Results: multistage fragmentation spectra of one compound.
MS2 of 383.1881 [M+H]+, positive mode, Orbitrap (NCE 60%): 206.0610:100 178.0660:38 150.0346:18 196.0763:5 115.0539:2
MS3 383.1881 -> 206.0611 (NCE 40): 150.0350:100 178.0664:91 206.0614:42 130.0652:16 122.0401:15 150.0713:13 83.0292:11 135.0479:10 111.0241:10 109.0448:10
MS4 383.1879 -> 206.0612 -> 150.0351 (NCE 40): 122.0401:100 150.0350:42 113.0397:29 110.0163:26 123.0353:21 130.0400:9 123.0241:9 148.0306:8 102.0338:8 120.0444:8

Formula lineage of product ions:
C21H24FN4O2+ -(C10H15N3)-> C11H9FNO2+ -(C3H4O)-> C8H5FNO+
1. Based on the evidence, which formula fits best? C21H23FN4O2
2. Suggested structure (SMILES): Cc1ccncc1N1CCN(C(=O)c2cc(N3CCCC3=O)ccc2F)CC1
